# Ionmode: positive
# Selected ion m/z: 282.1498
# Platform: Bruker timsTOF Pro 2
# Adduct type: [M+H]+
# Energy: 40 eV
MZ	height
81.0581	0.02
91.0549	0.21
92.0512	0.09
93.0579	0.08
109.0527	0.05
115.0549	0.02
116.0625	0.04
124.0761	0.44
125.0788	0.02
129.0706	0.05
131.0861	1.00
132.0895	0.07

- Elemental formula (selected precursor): C18H20NO2+
- For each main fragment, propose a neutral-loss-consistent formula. 131.0861 C10H11+, 124.0761 C7H10NO+, 91.0549 C7H7+
- Neutral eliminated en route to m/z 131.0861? C8H9NO2
- Based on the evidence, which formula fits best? C18H19NO2
- Ring/double-bond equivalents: 10
- Any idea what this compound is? N-(3-methoxyphenyl)-1,2,3,4-tetrahydronaphthalene-1-carboxamide
- Inferred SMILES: N(C(=O)C1CCCc2ccccc21)c1cccc(OC)c1
